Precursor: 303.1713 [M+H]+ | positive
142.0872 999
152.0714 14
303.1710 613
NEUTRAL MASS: 302.1630
FORMULA: C17H22N2O3
FRAGMENTS: 142.0872 C7H12NO2+
SMILES: c1cccc2c1CCCN2C(=O)CN1CCCC(C(=O)O)C1
INSTRUMENT: Bruker timsTOF Pro 2
COLLISION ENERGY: 20 eV
CCS: 174.8
